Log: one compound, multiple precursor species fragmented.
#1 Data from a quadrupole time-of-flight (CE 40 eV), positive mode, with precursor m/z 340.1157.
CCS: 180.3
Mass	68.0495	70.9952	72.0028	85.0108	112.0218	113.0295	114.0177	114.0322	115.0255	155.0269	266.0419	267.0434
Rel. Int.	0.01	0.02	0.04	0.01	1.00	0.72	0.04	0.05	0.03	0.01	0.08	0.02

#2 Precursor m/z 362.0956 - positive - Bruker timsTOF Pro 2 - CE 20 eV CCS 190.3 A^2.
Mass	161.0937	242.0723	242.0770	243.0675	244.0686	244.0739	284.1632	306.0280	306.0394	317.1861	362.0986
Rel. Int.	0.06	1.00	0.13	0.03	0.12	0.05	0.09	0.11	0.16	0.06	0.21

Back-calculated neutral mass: 339.1084 from 340.1157 as [M+H]+; 339.1064 from 362.0956 as [M+Na]+.
{"formula": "C15H21N3O2S2", "fragments": "from the [M+H]+ precursor, 266.0419 C11H12N3OS2+; 113.0295 C5H7NS+; 112.0218 C5H6NS+", "smiles": "CC(C)(C)S(=O)(=O)c1ccc(N(C)Cc2nc(C)cs2)cn1"}
